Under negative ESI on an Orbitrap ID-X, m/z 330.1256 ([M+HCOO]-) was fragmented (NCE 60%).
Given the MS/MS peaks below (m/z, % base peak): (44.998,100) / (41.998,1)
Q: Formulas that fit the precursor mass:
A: C16H16FN3O (-1.2 ppm), C8H18ClF2N7 (-2.2 ppm), C19H15N3 (+2.8 ppm), C11H25ClNO3P (+4.7 ppm); 11 CHNOPSFCl formulas within 5 ppm
Q: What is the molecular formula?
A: C16H16FN3O
Q: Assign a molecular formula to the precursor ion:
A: C17H17FN3O3-
Q: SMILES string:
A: Cc1cc(CNC(=O)C2CC2c2ccc(F)cc2)ncn1
